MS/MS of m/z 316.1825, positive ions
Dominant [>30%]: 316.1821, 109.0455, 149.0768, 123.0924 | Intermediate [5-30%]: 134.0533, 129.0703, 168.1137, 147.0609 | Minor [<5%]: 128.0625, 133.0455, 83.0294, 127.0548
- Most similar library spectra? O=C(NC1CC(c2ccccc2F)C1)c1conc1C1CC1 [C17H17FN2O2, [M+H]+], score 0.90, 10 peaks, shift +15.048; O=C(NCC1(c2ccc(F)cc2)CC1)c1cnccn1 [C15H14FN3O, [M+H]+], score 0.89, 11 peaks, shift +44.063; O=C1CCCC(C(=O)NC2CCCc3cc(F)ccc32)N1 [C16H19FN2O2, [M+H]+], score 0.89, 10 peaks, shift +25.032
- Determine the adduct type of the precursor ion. [M+H]+
- Neutral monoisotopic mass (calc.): 315.1747
- Candidate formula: C18H22FN3O
- Propose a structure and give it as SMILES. Cc1n[nH]c(C)c1C(C)C(=O)NC(c1ccc(F)cc1)C1CC1
- Which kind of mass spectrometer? Bruker timsTOF Pro 2
- Collision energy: 20/40/60 eV combined
- Collision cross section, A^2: 184.1
